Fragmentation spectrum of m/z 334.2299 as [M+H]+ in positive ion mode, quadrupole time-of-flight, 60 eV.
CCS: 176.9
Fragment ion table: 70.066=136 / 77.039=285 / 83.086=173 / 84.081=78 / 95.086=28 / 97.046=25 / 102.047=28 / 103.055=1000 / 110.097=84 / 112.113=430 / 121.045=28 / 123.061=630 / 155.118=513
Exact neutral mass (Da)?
333.2216
Label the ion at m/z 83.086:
C6H11+
How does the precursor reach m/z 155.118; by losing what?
C11H14FN
Neutral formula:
C19H28FN3O
In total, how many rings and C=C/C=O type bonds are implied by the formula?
7
Which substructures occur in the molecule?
secondary amine, urea, benzene ring, piperidine, aryl fluoride
Structure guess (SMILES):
C(=O)(NCC1(C)CCNCC1)N(CCc1ccc(F)cc1)C1CC1
